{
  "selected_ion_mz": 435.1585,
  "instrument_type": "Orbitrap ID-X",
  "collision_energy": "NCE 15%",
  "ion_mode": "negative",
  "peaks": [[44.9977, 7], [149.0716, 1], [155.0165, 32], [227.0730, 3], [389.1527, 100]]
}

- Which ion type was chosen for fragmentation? [M+HCOO]-
- What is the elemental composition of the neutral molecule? C21H19FN6O
- Determine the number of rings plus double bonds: 15
- Anyone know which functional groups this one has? amide, benzene ring, pyridine, imidazole, aryl fluoride
- Identify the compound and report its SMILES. O=C(CCNc1c(-c2ccc(F)cc2)nc2cnccn12)NCc1ccccn1
- What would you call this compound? 3-{[2-(4-FLUOROPHENYL)IMIDAZO[1,2-A]PYRAZIN-3-YL]AMINO}-N-[(PYRIDIN-2-YL)METHYL]PROPANAMIDE
